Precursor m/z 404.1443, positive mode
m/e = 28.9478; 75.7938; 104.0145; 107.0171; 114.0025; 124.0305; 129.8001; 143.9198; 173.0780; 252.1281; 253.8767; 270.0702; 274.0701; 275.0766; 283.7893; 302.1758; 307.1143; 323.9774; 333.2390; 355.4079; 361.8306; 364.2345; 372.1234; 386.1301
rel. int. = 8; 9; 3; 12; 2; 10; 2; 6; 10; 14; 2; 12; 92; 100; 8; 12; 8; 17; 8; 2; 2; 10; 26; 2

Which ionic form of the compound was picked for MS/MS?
[M+H]+
Which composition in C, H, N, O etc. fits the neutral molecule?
C20H22FN3O3S
Report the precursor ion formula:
C20H23FN3O3S+
Connectivity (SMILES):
CCc1nc(C2CCCCN2C(=O)c2sc3cccc(F)c3c2COC)no1
Instrument:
Bruker timsTOF Pro 2
CE:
20 eV
CCS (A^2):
291.3
